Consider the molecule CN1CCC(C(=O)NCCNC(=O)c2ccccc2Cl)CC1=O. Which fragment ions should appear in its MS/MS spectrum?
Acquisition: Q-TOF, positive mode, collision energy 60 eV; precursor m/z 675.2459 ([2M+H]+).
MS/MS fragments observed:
5–30 % | 112.0769	182.1272	183.1126
> 30 % | 138.9950	140.0718	182.0374
CCS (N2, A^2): 239.2
